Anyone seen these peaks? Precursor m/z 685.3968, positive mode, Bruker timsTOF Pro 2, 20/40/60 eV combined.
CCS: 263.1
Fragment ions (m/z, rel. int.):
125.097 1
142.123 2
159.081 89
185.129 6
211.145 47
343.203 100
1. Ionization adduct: [2M+H]+
2. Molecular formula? C20H26N2O3
3. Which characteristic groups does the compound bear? urea, benzene ring, furan
4. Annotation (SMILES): Cc1c(C(C)NC(=O)NC2CCCC3OCCC23)oc2ccccc12
